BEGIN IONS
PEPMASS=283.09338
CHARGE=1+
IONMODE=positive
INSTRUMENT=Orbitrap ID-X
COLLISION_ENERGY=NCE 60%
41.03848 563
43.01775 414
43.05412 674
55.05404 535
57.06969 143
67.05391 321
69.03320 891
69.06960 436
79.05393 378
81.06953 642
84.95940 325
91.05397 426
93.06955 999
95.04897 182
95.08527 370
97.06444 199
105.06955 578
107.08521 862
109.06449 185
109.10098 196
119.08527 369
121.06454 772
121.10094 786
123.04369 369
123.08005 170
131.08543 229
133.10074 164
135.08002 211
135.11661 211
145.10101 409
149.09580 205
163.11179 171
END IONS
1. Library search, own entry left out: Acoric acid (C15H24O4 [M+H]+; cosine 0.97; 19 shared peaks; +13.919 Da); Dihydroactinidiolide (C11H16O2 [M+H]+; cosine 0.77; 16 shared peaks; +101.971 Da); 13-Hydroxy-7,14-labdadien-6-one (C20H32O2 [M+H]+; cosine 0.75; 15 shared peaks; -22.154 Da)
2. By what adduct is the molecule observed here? [M+Na]+
3. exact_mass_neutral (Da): 260.1049
4. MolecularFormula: C15H16O4
5. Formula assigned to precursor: C15H16NaO4+
6. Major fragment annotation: 107.08521 C8H11+; 93.06955 C7H9+; 69.03320 C4H5O+
